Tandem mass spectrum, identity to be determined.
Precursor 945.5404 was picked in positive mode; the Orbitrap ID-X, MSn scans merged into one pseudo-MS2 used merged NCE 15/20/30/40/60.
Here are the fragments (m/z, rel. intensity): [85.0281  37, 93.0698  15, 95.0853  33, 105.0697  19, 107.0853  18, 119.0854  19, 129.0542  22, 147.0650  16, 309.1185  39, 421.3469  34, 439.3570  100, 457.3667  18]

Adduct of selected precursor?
[M+H]+
Assigned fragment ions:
439.3570 C30H47O2+, 421.3469 C30H45O+, 85.0281 C4H5O2+
m/z 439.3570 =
C30H47O2+
The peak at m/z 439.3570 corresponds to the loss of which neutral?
C18H34O16
Which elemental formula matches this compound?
C48H80O18
Rings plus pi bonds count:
9
Candidate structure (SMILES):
CC1OC(OC2C(COC3OC(CO)C(O)C(O)C3O)OC(OC3CCC4(C)C(CCC5(C)C4CC=C4C6CC(C)(C)CCC6(CO)C(O)CC45C)C3(C)CO)C(O)C2O)C(O)C(O)C1O
Any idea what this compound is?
Nepasaikosaponin k
